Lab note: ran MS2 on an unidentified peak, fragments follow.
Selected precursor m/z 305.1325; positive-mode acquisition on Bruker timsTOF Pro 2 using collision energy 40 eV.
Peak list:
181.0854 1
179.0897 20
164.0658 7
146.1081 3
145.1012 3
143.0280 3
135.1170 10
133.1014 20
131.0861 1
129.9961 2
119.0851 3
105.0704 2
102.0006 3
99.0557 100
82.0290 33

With [M+H]+ as the ion type, we get M = 305.1325 - 1.0073 = 304.1252.
Tolerance 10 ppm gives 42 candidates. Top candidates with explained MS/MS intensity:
C13H21FN2O3S -1.5 ppm, 100%
C16H20N2O2S +2.2 ppm, 100%
C13H18F2N2O4 +5.8 ppm, 99%
C9H17FN8OS +7.3 ppm, 100%
C13H24N2O2S2 -8.9 ppm, 97%
Parsimony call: C16H20N2O2S (+2.2 ppm, RDBE 8) beats C13H21FN2O3S, which covers the fragments equally but needs more heteroatom kinds.
Product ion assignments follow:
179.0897 C11H15S+, loss of C5H6N2O2
164.0658 C10H12S+, loss of C6H9N2O2
135.1170 C10H15+, loss of C6H6N2O2S
133.1014 C10H13+, loss of C6H8N2O2S
119.0851 C9H11+, loss of C7H10N2O2S
99.0557 C4H7N2O+, loss of C12H14OS
82.0290 C4H4NO+, loss of C12H17NOS
Pieces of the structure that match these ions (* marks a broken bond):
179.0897 *CSc1c(C)c(C)cc(C)c1C
164.0658 *Sc1c(C)c(C)cc(C)c1C
135.1170 *c1c(C)c(C)cc(C)c1C
133.1014 *c1c(C)c(C)cc(C)c1C
Spectrum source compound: Cc1cc(NC(=O)CSc2c(C)c(C)cc(C)c2C)on1, C16H20N2O2S.
